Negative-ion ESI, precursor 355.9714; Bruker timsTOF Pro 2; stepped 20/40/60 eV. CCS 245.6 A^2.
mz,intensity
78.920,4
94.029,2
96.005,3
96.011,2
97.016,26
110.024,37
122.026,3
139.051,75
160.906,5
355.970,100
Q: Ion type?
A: [M-H]-
Q: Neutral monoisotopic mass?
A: 356.9783
Q: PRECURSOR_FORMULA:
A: C12H11BrN3O3S-
Q: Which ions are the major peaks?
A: 160.906 C4H2BrS-, 139.051 C6H7N2O2-, 122.026 C6H4NO2-, 110.024 C5H4NO2-, 97.016 C4H3NO2-, 96.005 C5H4S-, 78.920 Br-
Q: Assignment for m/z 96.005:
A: C5H4S-
Q: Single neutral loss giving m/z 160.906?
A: C8H9N3O3
Q: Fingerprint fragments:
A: 78.920 = bromide
Q: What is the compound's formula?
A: C12H12BrN3O3S
Q: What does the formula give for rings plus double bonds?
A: 8
Q: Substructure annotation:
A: imide; urea; pyrrolidine; thiophene; aryl bromide
Q: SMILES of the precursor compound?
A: O=C1NC(=O)C2CN(C(=O)NCc3sccc3Br)CC12
